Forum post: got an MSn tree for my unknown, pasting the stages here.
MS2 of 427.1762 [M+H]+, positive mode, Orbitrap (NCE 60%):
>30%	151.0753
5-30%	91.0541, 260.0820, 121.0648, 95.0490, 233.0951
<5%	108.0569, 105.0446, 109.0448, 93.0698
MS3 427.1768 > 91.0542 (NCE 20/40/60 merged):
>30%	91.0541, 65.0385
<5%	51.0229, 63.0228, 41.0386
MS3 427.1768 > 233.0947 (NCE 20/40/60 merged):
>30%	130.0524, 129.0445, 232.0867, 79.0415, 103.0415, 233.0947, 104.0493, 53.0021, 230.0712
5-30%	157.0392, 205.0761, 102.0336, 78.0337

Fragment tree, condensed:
C25H23N4O3+ -(C18H16N4O3)-> C7H7+
C25H23N4O3+ -(C10H12NO3)-> C15H11N3+
Which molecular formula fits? C25H22N4O3
Output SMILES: COc1cc(CNC(=O)c2cnc(-c3ccccc3)nc2-c2ccncc2)cc(OC)c1
